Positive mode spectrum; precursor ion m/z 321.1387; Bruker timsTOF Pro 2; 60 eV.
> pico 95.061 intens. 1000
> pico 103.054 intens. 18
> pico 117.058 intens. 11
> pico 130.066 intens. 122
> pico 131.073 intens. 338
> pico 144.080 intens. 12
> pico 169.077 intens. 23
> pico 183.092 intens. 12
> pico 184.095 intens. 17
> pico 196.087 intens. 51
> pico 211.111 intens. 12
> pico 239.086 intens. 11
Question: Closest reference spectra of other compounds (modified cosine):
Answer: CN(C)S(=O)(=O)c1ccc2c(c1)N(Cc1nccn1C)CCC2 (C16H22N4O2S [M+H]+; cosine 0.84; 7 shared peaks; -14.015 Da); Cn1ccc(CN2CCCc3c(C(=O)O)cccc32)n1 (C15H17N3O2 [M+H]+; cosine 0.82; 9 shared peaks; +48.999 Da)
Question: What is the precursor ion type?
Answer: [M+H]+
Question: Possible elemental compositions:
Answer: C12H21FN4O3S (-1.3 ppm), C15H20N4O2S (+2.3 ppm), C10H21ClN8S (+4.9 ppm), C19H22ClFO (-9.1 ppm); 50 CHNOPSFCl formulas within 10 ppm
Question: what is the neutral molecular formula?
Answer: C15H20N4O2S
Question: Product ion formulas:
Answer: 131.073 C9H9N+; 130.066 C9H8N+; 95.061 C5H7N2+
Question: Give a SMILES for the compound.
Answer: CN(C)S(=O)(=O)c1ccc2c(c1)N(Cc1nccn1C)CC2
